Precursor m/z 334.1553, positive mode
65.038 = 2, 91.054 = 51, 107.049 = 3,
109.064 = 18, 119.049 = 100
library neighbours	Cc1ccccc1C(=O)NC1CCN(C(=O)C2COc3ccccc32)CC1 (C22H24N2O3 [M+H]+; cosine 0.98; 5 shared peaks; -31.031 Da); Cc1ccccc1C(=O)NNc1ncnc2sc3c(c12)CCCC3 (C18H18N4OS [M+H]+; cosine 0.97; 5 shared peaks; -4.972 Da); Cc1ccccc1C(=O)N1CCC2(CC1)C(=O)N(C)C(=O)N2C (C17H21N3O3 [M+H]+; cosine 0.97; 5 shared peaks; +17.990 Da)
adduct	[M+H]+
neutral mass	333.1477
formula	C20H19N3O2
fragments	119.049 C8H7O+, 91.054 C7H7+
diagnostic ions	91.054 = benzyl/tropylium
groups	amide; benzene ring
smiles	Cc1ccccc1C(=O)Nc1ccccc1Cc1nc(C2CC2)no1
instrument	Orbitrap ID-X
collision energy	60% (normalized)
